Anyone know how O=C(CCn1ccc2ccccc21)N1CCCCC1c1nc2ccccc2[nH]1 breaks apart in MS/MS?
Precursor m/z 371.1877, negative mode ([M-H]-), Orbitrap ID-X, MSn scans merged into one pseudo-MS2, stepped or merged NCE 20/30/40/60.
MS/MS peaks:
intense: 116.0500. moderate: 254.1284, 200.1186, 183.0919, 167.0608, 117.0454, 70.0295, 41.9982. faint: 198.1028, 141.0453, 131.0610, 130.0532.
